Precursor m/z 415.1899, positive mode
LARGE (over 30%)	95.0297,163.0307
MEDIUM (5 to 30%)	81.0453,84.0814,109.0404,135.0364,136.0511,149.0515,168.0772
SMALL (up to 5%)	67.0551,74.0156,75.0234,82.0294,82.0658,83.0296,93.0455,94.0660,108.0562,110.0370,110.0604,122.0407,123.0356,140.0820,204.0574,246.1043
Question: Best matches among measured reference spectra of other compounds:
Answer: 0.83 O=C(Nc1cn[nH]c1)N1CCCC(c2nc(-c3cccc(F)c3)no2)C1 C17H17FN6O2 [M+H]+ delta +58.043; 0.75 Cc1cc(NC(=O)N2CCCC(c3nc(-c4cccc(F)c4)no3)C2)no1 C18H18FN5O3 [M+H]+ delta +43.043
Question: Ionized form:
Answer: [M+H]+
Question: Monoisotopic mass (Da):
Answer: 414.1816
Question: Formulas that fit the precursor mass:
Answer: C17H24F2N6O4 (-0.2 ppm), C20H23FN6O3 (+2.6 ppm), C16H34N2O6S2 (-7.7 ppm); 121 CHNOPSFCl formulas within 10 ppm
Question: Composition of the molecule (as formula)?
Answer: C20H23FN6O3
Question: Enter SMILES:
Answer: COCCn1cc(NC(=O)N2CCCC(c3nc(-c4cccc(F)c4)no3)C2)cn1
Question: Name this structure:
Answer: 3-[3-(3-fluorophenyl)-1,2,4-oxadiazol-5-yl]-N-[1-(2-methoxyethyl)-1H-pyrazol-4-yl]piperidine-1-carboxamide
Question: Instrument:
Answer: Bruker timsTOF Pro 2
Question: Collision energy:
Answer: 60 eV
Question: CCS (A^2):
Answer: 194.8
